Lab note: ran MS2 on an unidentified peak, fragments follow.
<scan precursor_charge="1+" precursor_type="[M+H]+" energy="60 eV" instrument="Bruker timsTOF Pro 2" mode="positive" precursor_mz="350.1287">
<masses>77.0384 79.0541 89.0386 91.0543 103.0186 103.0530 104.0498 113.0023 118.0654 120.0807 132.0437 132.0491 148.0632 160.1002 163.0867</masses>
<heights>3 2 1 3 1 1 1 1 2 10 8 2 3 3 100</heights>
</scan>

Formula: C15H19N5O3S
Smiles: Cn1nccc1S(=O)(=O)N1CCN(c2ccc(C(N)=O)cc2)CC1
Name: 4-{4-[(1-methyl-1H-pyrazol-5-yl)sulfonyl]piperazin-1-yl}benzamide
